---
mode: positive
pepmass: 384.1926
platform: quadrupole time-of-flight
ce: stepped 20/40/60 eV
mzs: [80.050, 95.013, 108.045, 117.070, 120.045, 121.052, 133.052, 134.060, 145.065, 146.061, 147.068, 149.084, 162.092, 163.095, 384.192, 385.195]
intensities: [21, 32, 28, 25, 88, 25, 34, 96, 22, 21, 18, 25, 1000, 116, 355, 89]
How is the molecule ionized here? [M+H]+. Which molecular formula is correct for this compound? C21H25N3O4. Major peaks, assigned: 162.092 C10H12NO+; 134.060 C8H8NO+; 133.052 C8H7NO+; 120.045 C7H6NO+; 95.013 C5H3O2+. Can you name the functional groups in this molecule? amide, aniline nitrogen, benzene ring, piperidine, furan. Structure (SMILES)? CC1COc2ccccc2N1CC(=O)NC1CCN(C(=O)c2ccco2)CC1. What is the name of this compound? N-[1-(furan-2-carbonyl)piperidin-4-yl]-2-(3-methyl-3,4-dihydro-2H-1,4-benzoxazin-4-yl)acetamide.
